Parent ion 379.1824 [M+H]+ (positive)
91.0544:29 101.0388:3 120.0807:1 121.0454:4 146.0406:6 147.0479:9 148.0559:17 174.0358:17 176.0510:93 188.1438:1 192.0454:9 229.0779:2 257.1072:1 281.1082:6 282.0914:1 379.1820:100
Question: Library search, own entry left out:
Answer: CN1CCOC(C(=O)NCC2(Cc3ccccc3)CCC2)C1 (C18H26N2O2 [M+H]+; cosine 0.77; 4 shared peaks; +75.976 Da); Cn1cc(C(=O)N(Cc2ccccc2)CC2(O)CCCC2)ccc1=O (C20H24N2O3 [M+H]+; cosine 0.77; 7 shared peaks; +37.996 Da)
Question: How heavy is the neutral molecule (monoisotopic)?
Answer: 378.1744
Question: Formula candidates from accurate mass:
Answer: C12H28F2N4O5S (+0.7 ppm), C23H23FN2O2 (+2.0 ppm), C10H25F3N8O2S (-5.8 ppm), C20H27FN2O2S (-6.9 ppm), C18H21F3N6 (-7.6 ppm); 80 CHNOPSFCl formulas within 10 ppm
Question: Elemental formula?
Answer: C23H23FN2O2
Question: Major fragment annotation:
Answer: 176.0510 C10H7FNO+; 174.0358 C10H5FNO+; 148.0559 C9H7FN+; 147.0479 C9H6FN+; 91.0544 C7H7+
Question: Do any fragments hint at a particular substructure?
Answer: 91.0544 = benzyl/tropylium
Question: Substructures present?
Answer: amide, alcohol, benzene ring, pyridine, aryl fluoride
Question: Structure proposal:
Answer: O=C(c1ccc(F)c2ccncc12)N(Cc1ccccc1)C(CO)C1CCC1
Question: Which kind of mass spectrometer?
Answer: Bruker timsTOF Pro 2
Question: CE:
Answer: 20/40/60 eV combined
Question: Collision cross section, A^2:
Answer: 187.0
